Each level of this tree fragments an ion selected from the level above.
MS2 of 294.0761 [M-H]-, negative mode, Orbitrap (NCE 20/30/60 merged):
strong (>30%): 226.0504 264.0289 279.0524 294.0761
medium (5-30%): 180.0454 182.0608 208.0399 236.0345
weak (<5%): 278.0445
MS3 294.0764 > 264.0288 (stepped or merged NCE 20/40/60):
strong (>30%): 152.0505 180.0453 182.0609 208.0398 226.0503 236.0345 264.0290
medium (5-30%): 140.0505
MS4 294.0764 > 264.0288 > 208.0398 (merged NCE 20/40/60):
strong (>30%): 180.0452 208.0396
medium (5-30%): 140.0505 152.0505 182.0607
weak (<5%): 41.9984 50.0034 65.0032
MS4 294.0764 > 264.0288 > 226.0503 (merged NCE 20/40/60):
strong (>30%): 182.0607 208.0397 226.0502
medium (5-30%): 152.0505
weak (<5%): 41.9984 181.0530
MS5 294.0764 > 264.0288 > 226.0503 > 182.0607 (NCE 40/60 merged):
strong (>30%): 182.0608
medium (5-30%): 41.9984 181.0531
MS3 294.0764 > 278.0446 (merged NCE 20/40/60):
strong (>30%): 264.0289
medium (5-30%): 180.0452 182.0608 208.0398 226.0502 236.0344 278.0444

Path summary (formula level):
C17H12NO4- -(C2H6)-> C15H6NO4- -(C2O2)-> C13H6NO2-
C17H12NO4- -(CH4)-> C16H8NO4-
Q: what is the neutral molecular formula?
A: C17H13NO4
Q: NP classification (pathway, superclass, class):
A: Alkaloids; Tyrosine alkaloids
Q: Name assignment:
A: Piperolactam D
Q: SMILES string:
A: COc1c(OC)c(O)c2c3c(cc4ccccc42)NC(=O)c13
